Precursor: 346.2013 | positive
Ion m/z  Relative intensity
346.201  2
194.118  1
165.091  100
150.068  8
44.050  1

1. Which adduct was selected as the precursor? [M+H]+
2. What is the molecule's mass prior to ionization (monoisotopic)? 345.1940
3. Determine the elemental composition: C20H27NO4
4. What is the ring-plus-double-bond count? 8
5. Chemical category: Methoxybenzenes
6. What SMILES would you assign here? COc1ccc(CCNCC(O)COc2cccc(C)c2)cc1OC
7. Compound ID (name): Bevantolol
8. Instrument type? Orbitrap ID-X
9. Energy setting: NCE 30
